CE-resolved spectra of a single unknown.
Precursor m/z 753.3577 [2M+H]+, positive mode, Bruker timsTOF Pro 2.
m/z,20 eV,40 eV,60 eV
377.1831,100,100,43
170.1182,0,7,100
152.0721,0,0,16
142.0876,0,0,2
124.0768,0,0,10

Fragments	170.1182 C9H16NO2+, 152.0721 C8H10NO2+, 124.0768 C7H10NO+
Formula	C18H24N4O5
Name	ethyl 1-{[(3,5-dicarbamoylphenyl)carbamoyl]methyl}piperidine-3-carboxylate
Smiles	CCOC(=O)C1CCCN(CC(=O)Nc2cc(C(N)=O)cc(C(N)=O)c2)C1
